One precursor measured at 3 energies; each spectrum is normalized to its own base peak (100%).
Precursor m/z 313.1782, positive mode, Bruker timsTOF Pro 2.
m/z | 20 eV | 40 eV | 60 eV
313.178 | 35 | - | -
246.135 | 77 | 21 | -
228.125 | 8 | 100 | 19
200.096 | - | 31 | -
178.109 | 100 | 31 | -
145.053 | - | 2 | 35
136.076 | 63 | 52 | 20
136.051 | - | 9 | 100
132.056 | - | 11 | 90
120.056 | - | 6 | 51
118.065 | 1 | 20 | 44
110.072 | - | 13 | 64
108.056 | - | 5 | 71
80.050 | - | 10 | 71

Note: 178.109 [C8H12N5+] is the top peak at low CE, replaced by 136.051 [C6H6N3O+] once the energy is high.
adduct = [M+H]+
formula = C16H20N6O
smiles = Cn1cc(-c2nn(C)cc2NC(=O)CCCn2cccc2)cn1
